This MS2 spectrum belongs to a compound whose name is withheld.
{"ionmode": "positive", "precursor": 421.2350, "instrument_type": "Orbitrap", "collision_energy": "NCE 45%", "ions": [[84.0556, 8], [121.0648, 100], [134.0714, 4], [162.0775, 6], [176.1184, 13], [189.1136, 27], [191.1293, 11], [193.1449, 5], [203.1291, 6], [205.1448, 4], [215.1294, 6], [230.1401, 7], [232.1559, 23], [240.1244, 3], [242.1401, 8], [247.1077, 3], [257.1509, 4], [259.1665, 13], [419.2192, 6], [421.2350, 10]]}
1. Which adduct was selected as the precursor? [M+H]+
2. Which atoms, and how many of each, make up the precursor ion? C23H29N6O2+
3. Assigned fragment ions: 259.1665 C13H19N6+; 176.1184 C10H14N3+; 121.0648 C8H9O+
4. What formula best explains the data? C23H28N6O2
5. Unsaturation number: 13
6. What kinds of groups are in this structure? amide, methoxy, aniline nitrogen, benzene ring, piperidine, pyrazole, pyrimidine
7. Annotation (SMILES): COc1ccc(CCC(=O)Nc2cnn(-c3ncncc3N3CCC(C)CC3)c2)cc1
8. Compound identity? 3-(4-METHOXYPHENYL)-N-{1-[5-(4-METHYLPIPERIDIN-1-YL)PYRIMIDIN-4-YL]-1H-PYRAZOL-4-YL}PROPANAMIDE
